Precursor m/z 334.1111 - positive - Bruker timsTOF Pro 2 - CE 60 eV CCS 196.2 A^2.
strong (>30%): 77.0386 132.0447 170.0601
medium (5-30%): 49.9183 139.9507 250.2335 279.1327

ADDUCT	[M+H]+
CANDIDATE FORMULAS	C17H19NO4S (+1.0 ppm), C13H18F2N3O3P (-4.7 ppm), C9H20FN3O7S (+9.7 ppm); 66 CHNOPSFCl formulas within 10 ppm
FORMULA	C17H19NO4S
DIAGNOSTIC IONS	77.0386 = phenyl
SMILES	CCC1CCc2ccccc2N1C(=O)c1ccc(S(C)(=O)=O)o1
